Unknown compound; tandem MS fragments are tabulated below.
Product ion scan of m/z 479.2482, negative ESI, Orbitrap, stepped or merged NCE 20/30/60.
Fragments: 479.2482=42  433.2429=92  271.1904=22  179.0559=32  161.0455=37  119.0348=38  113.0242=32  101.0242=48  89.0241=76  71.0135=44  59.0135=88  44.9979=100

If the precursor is [M+HCOO]-, then M = 479.2482 - 44.9982 = 434.2500 Da.
43 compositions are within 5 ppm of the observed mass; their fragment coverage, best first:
C22H39FO5S -0.5 ppm, 100%
C18H30N10O3 -0.5 ppm, 100%
C21H38O9 -3.7 ppm, 100%
Rather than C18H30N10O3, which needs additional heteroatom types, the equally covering C21H38O9 is selected (-3.7 ppm, RDBE 3).
Annotated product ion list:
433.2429 C21H37O9-, loss of formic acid from the adduct (CH2O2)
101.0242 C4H5O3-, loss of C18H34O8
89.0241 C3H5O3-, loss of C19H34O8
59.0135 C2H3O2-, loss of C20H36O9; acetate or sugar cross-ring ion
44.9979 CHO2-, loss of C21H38O9
The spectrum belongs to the C21H38O9 compound CC(C)CCC1(O)C(=O)C(C)(C)C(OC2OC(CO)C(O)C(O)C2O)C(C)(C)C1O.
Positional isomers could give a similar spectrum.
